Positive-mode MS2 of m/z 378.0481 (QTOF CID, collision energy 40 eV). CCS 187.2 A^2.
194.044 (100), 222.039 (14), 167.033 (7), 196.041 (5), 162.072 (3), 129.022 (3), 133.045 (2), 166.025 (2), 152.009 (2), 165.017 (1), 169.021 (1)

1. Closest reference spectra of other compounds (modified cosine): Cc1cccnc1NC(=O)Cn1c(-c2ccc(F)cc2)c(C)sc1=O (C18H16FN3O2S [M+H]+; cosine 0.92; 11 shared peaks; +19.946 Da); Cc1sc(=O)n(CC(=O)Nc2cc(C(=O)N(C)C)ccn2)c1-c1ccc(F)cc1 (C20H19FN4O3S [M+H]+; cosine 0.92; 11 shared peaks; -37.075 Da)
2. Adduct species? [M+H]+
3. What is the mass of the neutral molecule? 377.0401
4. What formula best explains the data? C17H13ClFN3O2S
5. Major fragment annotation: 222.039 C11H9FNOS+, 194.044 C10H9FNS+
6. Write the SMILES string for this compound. Cc1sc(=O)n(CC(=O)Nc2ccc(Cl)cn2)c1-c1ccc(F)cc1
7. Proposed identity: N-(5-chloropyridin-2-yl)-2-[4-(4-fluorophenyl)-5-methyl-2-oxo-2,3-dihydro-1,3-thiazol-3-yl]acetamide
